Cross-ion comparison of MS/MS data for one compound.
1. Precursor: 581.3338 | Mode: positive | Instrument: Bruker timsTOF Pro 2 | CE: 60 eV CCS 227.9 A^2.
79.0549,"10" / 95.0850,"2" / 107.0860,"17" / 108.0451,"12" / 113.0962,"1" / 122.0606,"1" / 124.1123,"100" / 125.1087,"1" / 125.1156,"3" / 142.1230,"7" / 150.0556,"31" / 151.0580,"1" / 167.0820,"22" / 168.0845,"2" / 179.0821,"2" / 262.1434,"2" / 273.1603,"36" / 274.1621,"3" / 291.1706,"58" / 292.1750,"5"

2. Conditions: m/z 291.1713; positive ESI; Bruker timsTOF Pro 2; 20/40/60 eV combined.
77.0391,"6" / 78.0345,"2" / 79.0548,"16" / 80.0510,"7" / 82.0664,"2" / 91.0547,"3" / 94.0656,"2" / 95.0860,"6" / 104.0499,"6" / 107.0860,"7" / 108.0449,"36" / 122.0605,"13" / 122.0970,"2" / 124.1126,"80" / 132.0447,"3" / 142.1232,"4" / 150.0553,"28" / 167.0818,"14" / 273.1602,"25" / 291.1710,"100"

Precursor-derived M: 290.1633 from 581.3338 as [2M+H]+, 290.1640 from 291.1713 as [M+H]+.
Formula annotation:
C16H22N2O3
Give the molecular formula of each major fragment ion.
from the [2M+H]+ precursor, 291.1706 C16H23N2O3+, 273.1603 C16H21N2O2+, 167.0820 C8H11N2O2+, 150.0556 C8H8NO2+, 124.1123 C8H14N+
Compound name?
5-(3-{4-hydroxy-1-azaspiro[4.4]nonan-1-yl}-3-oxopropyl)-1,2-dihydropyridin-2-one
Can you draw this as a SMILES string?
O=C(CCc1ccc(=O)[nH]c1)N1CCC(O)C12CCCC2
